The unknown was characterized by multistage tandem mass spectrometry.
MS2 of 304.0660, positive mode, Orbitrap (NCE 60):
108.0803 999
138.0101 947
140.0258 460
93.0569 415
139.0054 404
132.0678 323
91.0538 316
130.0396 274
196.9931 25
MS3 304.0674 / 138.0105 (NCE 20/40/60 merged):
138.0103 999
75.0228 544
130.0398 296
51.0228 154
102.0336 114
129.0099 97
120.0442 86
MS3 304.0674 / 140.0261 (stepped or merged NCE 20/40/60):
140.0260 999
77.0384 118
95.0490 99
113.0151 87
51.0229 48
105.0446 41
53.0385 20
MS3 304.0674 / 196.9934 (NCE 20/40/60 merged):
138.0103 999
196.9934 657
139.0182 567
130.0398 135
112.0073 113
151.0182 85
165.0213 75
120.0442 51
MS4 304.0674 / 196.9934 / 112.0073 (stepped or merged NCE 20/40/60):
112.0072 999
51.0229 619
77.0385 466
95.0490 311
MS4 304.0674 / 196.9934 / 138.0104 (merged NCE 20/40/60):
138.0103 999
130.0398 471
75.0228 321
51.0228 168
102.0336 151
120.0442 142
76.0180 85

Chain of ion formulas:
C15H15ClN3S+, minus C8H10N2S gives C7H5ClN+
C15H15ClN3S+, minus C8H8N2S gives C7H7ClN+
C15H15ClN3S+, minus C7H9N gives C8H6ClN2S+, minus C2HN2S gives C6H5Cl+
C15H15ClN3S+, minus C7H9N gives C8H6ClN2S+, minus CHNS gives C7H5ClN+
1. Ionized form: [M+H]+
2. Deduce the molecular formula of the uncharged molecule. C15H14ClN3S
3. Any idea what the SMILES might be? c1cc(NC(=S)NN=Cc2ccccc2Cl)ccc1C
4. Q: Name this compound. 2-chlorobenzaldehyde N-(4-methylphenyl)thiosemicarbazone
